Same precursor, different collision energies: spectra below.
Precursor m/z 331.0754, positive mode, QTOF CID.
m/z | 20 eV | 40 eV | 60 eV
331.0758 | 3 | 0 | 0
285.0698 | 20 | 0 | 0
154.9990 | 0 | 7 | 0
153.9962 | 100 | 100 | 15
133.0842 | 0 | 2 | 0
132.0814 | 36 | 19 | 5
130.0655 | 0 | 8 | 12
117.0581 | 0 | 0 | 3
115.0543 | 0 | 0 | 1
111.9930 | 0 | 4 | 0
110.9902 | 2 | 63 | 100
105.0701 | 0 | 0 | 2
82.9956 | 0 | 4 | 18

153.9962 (C6H4NO2S+) rules the low-energy spectrum, and 110.9902 (C5H3OS+) rules the high-energy one.
ADDUCT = [M+H]+
FRAGMENTS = 285.0698 C15H13N2O2S+, 153.9962 C6H4NO2S+, 132.0814 C9H10N+, 130.0655 C9H8N+, 110.9902 C5H3OS+, 82.9956 C4H3S+
FORMULA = C16H14N2O4S
NAME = 2-(5-carbamoylthiophene-2-carbonyl)-1,2,3,4-tetrahydroisoquinoline-3-carboxylic acid
SMILES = NC(=O)c1ccc(C(=O)N2Cc3ccccc3CC2C(=O)O)s1
